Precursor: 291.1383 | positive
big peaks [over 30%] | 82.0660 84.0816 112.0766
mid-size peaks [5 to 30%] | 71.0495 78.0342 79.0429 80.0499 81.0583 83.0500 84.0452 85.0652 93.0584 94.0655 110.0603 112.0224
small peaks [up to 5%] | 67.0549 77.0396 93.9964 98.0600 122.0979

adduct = [M+H]+
candidate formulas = C12H22N2O4S (+3.4 ppm), C15H18F4O (+5.7 ppm), C14H20F2O4 (-6.7 ppm); 27 CHNOPSFCl formulas within 10 ppm
formula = C12H22N2O4S
fragments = 112.0766 C6H10NO+, 112.0224 C5H6NS+, 94.0655 C6H8N+, 84.0816 C5H10N+, 82.0660 C5H8N+
diagnostic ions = 84.0816 = tetrahydropyridinium (piperidine type)
smiles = C1(CS(=O)(=O)N2CCC(C(=O)NC)CC2)CCCO1
instrument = Bruker timsTOF Pro 2
collision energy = 60 eV
ccs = 159.8
